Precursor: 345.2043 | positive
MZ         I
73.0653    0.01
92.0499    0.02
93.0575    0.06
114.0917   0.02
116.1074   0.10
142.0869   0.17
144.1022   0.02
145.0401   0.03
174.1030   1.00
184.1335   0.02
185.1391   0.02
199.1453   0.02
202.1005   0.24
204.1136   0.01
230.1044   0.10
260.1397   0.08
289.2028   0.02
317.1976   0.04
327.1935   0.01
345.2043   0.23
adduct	[M+H]+
neutral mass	344.1961
candidate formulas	C17H24N6O2 (+2.8 ppm), C9H29ClN10S (-4.6 ppm), C13H30ClFN4O3 (-5.9 ppm), C14H25F5N4 (-8.5 ppm); 38 CHNOPSFCl formulas within 10 ppm
formula	C17H24N6O2
smiles	CCC(Nc1nnnn1-c1ccccc1)C(=O)N1CCOC(C)(C)C1
instrument	Bruker timsTOF Pro 2
collision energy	20 eV
ccs	182.4
